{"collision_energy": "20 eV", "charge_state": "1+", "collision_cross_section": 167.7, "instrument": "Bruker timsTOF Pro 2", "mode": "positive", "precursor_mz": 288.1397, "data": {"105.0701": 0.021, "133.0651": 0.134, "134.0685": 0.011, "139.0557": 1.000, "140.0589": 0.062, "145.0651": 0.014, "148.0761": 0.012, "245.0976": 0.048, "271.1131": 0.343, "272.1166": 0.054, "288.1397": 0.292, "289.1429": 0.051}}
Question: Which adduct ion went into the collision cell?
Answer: [M+H]+
Question: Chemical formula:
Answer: C17H18FNO2
Question: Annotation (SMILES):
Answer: COc1cccc(CNC2COc3ccccc3C2)c1F
Question: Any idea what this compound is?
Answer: N-[(2-fluoro-3-methoxyphenyl)methyl]-3,4-dihydro-2H-1-benzopyran-3-amine
